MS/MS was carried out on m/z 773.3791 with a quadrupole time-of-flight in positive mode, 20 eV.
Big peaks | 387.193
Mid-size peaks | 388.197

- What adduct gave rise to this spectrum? [2M+H]+
- Neutral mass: 386.1855
- What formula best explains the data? C22H22N6O
- Precursor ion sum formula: C44H45N12O2+
